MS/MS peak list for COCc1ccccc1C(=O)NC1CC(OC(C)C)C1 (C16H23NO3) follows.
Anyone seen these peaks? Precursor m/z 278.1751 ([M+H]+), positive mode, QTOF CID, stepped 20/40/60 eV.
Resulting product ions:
1) 89.0388 <2> = C7H5+
2) 90.0454 <2> = C7H6+
3) 91.0548 <36> = C7H7+
4) 102.0339 <3> = C7H4N+
5) 116.0498 <9> = C8H6N+
6) 119.0498 <19> = C8H7O+
7) 134.0600 <24> = C8H8NO+
8) 141.0703 <2>
9) 146.0593 <3> = C9H8NO+
10) 149.0601 <100> = C9H9O2+
11) 168.0815 <6> = C12H10N+
12) 186.0923 <12> = C12H12NO+
13) 204.1019 <3> = C12H14NO2+
14) 246.1492 <40> = C15H20NO2+
